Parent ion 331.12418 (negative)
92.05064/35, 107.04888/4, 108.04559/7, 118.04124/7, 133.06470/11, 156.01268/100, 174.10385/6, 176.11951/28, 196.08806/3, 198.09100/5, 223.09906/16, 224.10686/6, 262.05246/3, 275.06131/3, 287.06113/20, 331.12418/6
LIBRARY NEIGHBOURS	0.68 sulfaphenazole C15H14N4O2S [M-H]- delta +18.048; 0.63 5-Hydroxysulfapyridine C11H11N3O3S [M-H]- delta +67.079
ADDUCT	[M-H]-
FORMULA	C16H20N4O2S
SMILES	Cc1ccc(S(=O)(=O)Nc2ccc(N3CCCCC3)nc2)cn1
INSTRUMENT	Orbitrap ID-X
COLLISION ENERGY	NCE 60%
